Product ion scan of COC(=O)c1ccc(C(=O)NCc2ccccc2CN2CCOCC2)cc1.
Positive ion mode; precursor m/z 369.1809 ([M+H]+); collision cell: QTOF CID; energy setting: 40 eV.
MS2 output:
m/z | rel_int (%) | assignment
103.0186 | 3 | C7H3O+
105.0707 | 5 | C8H9+
118.0660 | 3 | C8H8N+
135.0450 | 8 | C8H7O2+
163.0399 | 100 | C9H7O3+
190.1230 | 3 | C12H16NO+
Collision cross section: 192.6
